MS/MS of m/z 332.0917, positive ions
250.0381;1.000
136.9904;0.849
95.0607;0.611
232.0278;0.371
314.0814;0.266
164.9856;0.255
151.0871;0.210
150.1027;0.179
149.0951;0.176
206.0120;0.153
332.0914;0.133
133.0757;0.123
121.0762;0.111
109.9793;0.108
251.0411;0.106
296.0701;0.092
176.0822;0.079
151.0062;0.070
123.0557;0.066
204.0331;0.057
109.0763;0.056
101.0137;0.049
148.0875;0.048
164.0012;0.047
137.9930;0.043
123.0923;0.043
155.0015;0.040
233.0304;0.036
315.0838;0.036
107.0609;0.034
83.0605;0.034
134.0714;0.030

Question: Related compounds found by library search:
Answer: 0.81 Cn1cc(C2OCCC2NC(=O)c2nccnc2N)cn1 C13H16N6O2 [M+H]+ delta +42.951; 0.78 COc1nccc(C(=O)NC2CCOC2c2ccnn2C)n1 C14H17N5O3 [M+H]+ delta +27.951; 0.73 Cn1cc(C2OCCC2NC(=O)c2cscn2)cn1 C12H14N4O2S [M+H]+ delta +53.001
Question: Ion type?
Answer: [M+H]+
Question: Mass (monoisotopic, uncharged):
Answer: 331.0836
Question: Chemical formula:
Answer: C15H14ClN5O2
Question: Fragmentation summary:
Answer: 314.0814 C15H13ClN5O+, 250.0381 C11H9ClN3O2+, 232.0278 C11H7ClN3O+, 136.9904 C6H2ClN2+, 95.0607 C5H7N2+
Question: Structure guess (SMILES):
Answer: Cn1cc(C2OCCC2NC(=O)c2ncc(C#N)cc2Cl)cn1
Question: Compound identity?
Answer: 3-chloro-5-cyano-N-[(2R,3S)-2-(1-methyl-1H-pyrazol-4-yl)oxolan-3-yl]pyridine-2-carboxamide
Question: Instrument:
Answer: Bruker timsTOF Pro 2
Question: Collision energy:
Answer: stepped 20/40/60 eV
Question: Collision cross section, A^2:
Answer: 184.3
